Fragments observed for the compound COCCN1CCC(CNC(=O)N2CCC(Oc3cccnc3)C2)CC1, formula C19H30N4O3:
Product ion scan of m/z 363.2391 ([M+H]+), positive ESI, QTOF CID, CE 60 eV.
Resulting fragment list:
81.071:91 92.050:67 96.045:148 96.082:62 110.061:82 120.045:406 124.113:66 133.053:91 156.139:161 163.051:82 167.118:999 199.145:134
Collision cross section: 180.2
